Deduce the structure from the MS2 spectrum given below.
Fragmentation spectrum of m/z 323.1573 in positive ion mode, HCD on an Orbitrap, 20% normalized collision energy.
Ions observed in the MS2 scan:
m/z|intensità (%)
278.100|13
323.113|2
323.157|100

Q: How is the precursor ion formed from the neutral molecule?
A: [M+H]+
Q: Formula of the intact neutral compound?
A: C20H22N2S
Q: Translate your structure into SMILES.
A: CN(C)CCCC1c2ccccc2Sc2ccccc2C1C#N
